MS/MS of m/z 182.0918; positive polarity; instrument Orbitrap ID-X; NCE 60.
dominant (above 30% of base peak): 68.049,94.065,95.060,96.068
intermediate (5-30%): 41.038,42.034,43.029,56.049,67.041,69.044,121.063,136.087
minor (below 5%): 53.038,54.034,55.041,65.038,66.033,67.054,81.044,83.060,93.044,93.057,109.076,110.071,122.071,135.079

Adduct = [M+H]+
Neutral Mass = 181.0851
Formula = C8H11N3O2
Smiles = Cn1nc(C2CC2)nc1CC(=O)O
